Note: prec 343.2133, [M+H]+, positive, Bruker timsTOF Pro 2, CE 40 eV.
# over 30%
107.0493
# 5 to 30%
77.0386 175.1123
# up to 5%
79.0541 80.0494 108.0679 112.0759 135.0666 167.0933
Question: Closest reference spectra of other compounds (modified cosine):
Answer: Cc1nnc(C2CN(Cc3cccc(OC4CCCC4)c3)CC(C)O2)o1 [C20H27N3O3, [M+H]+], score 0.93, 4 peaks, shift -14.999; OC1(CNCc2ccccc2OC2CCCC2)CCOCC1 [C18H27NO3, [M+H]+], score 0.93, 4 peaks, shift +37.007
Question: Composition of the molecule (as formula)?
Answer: C19H26N4O2
Question: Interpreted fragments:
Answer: 175.1123 C12H15O+; 107.0493 C7H7O+; 80.0494 C5H6N+; 79.0541 C6H7+; 77.0386 C6H5+
Question: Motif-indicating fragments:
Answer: 77.0386 = phenyl
Question: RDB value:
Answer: 9
Question: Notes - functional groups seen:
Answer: methoxy, tertiary amine, benzene ring, pyrrolidine
Question: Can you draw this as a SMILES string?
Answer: COC1CN(Cc2cccc(OC3CCCC3)c2)CC1c1c[nH]nn1
